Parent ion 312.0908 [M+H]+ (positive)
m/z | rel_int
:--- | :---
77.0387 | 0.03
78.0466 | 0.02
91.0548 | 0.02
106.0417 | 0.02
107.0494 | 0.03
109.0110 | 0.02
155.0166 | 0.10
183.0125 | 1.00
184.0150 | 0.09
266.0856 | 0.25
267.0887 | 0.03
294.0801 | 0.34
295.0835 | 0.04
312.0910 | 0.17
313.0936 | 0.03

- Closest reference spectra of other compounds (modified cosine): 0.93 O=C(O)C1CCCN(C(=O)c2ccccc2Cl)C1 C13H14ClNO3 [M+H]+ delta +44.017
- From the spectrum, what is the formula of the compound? C14H17NO5S
- Annotated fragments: 294.0801 C14H16NO4S+; 266.0856 C13H16NO3S+; 183.0125 C8H7O3S+; 155.0166 C7H7O2S+; 77.0387 C6H5+
- Substructure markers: 77.0387 = phenyl
- In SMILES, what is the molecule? C1CCN(C(=O)c2cccc(S(C)(=O)=O)c2)CC1C(=O)O
- Can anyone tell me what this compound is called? 1-(3-methanesulfonylbenzoyl)piperidine-3-carboxylic acid
- MS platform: Bruker timsTOF Pro 2
- CE: stepped 20/40/60 eV
- CCS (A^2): 172.0
